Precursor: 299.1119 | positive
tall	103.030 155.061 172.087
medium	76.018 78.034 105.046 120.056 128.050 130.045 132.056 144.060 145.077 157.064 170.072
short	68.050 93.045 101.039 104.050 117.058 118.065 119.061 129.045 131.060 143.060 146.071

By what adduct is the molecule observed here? [M+H]+
MONOISOTOPIC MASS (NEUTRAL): 298.1041
Which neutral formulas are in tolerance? C13H13F3N4O (+1.6 ppm), C11H18F3N2O2P (-3.9 ppm), C12H18ClF3N2O (-4.5 ppm), C8H16F2N6O2S (+7.6 ppm); 39 CHNOPSFCl formulas within 10 ppm
What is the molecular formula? C13H13F3N4O
Assign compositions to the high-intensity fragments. 172.087 C10H10N3+; 155.061 C7H8FN2O+; 130.045 C6H6F2N+; 78.034 C5H4N+; 76.018 C5H2N+
Output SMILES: N#Cc1cccnc1N1CCCC1C(=O)NCC(F)(F)F
MS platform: Bruker timsTOF Pro 2
Collision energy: 60 eV
CCS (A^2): 162.4
